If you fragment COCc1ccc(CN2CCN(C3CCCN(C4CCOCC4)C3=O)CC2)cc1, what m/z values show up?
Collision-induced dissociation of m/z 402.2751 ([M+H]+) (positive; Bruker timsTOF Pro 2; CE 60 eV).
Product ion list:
strong (>30%): 91.0549 [C7H7+] 103.0548 [C8H7+] 105.0706 [C8H9+] 119.0497 [C8H7O+] 135.0810 [C9H11O+]
medium (5-30%): 84.0689 [C4H8N2+] 110.0969 [C7H12N+] 154.1232 [C9H16NO+]
